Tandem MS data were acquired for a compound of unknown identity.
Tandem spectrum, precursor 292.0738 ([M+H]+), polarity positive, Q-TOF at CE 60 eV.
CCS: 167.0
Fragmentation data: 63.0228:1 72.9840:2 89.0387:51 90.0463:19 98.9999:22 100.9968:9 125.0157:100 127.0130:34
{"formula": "C15H14ClNO3", "name": "(4-chlorophenyl)methyl 2-ethoxypyridine-3-carboxylate", "smiles": "CCOc1ncccc1C(=O)OCc1ccc(Cl)cc1"}
